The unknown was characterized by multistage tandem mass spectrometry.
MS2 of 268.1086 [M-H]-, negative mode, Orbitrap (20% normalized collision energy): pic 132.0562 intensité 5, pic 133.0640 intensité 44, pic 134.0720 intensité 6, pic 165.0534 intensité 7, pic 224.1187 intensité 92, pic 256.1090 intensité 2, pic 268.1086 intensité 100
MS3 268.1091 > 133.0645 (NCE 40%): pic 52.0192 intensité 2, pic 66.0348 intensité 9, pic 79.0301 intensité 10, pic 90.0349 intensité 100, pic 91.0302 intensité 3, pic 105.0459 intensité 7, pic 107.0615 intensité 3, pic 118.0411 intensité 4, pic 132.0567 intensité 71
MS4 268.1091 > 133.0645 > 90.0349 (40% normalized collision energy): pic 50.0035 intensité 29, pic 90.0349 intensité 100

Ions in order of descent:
C15H14N3O2- -(C8H7O2)-> C7H7N3- -(CH3N2)-> C6H4N-
1. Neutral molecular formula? C15H15N3O2
2. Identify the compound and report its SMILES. c12ncnc(NCc3cccc(C(=O)O)c3)c1CCC2
